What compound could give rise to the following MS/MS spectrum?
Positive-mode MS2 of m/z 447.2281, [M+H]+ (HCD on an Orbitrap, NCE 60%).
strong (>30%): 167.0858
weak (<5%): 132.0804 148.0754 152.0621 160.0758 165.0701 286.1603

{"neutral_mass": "446.2206", "precursor_ion": "C27H31N2O4+", "fragments": "167.0858 C13H11+", "formula": "C27H30N2O4", "rdbe": "14", "smiles": "CCOC(=O)C12CCCC=C1N(Cc1ccc(-c3ccccc3)cc1)C(=O)C2CC(=O)NC", "name": "Fumarate hydratase-IN-1"}
